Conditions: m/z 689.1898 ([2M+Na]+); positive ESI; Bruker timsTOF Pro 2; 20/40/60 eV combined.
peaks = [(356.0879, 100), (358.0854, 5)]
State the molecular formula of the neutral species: C15H16ClN5O2.
